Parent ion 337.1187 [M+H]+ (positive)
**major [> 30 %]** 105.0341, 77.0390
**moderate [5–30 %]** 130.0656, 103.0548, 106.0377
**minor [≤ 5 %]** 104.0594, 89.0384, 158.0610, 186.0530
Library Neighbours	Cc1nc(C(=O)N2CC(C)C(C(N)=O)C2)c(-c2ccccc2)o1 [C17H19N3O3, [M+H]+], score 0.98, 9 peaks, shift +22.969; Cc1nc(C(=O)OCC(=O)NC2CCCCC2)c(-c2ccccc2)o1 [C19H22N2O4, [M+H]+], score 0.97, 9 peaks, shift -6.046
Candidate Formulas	C9H20ClF3N6S (+1.0 ppm), C19H16N2O4 (+1.2 ppm), C10H21N6O3PS (-5.7 ppm), C10H23F2N2O4PS (+8.9 ppm); 81 CHNOPSFCl formulas within 10 ppm
Formula	C19H16N2O4
Rdbe	13
Name	(phenylcarbamoyl)methyl 2-methyl-5-phenyl-1,3-oxazole-4-carboxylate
Smiles	Cc1nc(C(=O)OCC(=O)Nc2ccccc2)c(-c2ccccc2)o1
Instrument	Bruker timsTOF Pro 2
Collision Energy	60 eV
Ccs	181.3
